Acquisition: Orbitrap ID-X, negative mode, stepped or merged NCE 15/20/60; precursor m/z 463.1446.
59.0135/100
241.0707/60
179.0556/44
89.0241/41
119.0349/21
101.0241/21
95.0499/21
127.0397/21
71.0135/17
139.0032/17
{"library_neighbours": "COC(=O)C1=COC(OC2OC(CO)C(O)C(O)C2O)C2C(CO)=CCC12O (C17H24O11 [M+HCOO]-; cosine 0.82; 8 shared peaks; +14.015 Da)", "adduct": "[M-H]-", "formula": "C19H28O13", "class": "Lipids and lipid-like molecules > Prenol lipids > Terpene glycosides", "np_class": "Terpenoids; Monoterpenoids", "smiles": "COC(=O)C1=COC(OC2OC(CO)C(O)C(O)C2O)C(C(C)OC(C)=O)C1CC(=O)O", "name": "Diderroside"}
